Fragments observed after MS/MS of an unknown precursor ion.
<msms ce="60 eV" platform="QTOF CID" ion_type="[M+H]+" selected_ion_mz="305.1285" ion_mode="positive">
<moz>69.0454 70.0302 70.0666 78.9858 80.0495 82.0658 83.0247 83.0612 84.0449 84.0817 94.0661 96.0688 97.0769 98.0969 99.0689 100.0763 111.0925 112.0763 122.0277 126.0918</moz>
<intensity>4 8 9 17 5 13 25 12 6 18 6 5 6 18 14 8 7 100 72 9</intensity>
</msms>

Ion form [M+H]+; neutral M computed as 305.1285 - 1.0073 = 304.1212.
Searched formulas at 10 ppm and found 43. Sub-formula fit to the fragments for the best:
C10H18FN6O2P -0.2 ppm, 95%
C9H14F2N8O2 +1.5 ppm, 91%
C11H20N4O4S +2.3 ppm, 95%
Tie-break: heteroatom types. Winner C11H20N4O4S (+2.3 ppm, RDBE 4); runner-up C10H18FN6O2P needs more element kinds.
Fragment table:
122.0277 C3H8NO2S+, loss of C8H13N3O2
112.0763 C6H10NO+, loss of C5H11N3O3S
98.0969 C6H12N+, loss of C5H9N3O4S
84.0817 C5H10N+, loss of C6H11N3O4S
83.0247 C3H3N2O+, loss of C8H18N2O3S
The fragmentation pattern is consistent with Cc1noc(C2CN(CCNS(C)(=O)=O)CC(C)O2)n1, formula C11H20N4O4S.
